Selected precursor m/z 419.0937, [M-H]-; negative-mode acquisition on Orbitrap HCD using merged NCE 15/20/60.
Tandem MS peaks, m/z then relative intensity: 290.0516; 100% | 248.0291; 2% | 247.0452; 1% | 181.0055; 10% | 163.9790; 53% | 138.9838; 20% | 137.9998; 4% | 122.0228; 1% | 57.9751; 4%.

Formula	C17H17FN6O4S
Smiles	CC(=O)NC(CSc1nc2c(=O)[nH]c(N)nc2n1Cc1ccc(F)cc1)C(=O)O
